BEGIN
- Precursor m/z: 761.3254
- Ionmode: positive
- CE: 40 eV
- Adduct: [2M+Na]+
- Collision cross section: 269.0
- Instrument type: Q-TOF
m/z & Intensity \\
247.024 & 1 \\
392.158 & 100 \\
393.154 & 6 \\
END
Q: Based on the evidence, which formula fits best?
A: C20H23N3O4
Q: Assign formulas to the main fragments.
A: 392.158 C20H23N3NaO4+
